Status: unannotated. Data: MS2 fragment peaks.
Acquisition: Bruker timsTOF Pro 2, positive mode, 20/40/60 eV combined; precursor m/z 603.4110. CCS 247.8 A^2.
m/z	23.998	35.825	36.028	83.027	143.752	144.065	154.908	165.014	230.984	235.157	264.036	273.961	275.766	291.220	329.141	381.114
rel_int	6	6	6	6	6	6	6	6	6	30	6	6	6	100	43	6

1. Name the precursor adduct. [2M+Na]+
2. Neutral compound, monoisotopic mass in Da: 290.2107
3. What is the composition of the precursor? C32H52N8NaO2+
4. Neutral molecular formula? C16H26N4O
5. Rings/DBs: 6
6. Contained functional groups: amide; pyrrolidine
7. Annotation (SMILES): C1CN(C(=O)c2ncn(C(C)(C)C)n2)C2(CCCCC2)C1
